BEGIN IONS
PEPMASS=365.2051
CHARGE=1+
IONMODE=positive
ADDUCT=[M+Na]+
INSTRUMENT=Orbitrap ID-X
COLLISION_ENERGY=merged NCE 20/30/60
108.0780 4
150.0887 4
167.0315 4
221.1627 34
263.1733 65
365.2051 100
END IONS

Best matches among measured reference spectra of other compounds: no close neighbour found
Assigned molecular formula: C17H30N2O5
Molecular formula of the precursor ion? C17H30N2NaO5+
Which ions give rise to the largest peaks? 263.1733 C13H24N2NaO2+; 221.1627 C11H22N2NaO+; 167.0315 C6H8NaO4+; 150.0887 C7H13NNaO+; 108.0780 C5H11NNa+
What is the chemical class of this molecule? Epoxides / Oxirane carboxylic acids and derivatives
Assigned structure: CCOC(=O)C1OC1C(=O)NC(CC(C)C)C(=O)NCCC(C)C
Can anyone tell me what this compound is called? Aloxistatin
